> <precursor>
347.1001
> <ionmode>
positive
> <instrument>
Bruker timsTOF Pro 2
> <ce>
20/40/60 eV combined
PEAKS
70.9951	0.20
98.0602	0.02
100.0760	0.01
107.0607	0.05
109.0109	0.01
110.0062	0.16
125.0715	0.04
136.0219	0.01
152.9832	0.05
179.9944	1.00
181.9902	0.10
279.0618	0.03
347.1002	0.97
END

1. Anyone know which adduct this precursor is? [M+H]+
2. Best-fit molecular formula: C16H18N4OS2
3. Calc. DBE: 10
4. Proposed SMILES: c1csc(-c2nc(CN3CCOC(Cn4cccn4)C3)cs2)c1
